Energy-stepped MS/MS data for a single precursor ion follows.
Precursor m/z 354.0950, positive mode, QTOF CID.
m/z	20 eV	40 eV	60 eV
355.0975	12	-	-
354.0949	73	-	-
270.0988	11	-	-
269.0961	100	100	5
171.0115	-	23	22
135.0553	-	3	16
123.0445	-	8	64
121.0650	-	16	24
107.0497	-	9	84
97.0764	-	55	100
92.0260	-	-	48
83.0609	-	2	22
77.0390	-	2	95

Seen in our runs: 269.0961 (C12H17N2O3S+) tops the low-energy scan, 97.0764 (C5H9N2+) tops the high-energy scan.
What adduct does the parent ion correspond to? [M+H]+. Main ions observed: 269.0961 C12H17N2O3S+, 171.0115 C7H7O3S+, 107.0497 C7H7O+, 97.0764 C5H9N2+, 83.0609 C4H7N2+, 77.0390 C6H5+. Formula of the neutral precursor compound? C15H19N3O3S2. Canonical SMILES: COc1ccc(S(=O)(=O)N2CCN(Cc3nccs3)CC2)cc1.
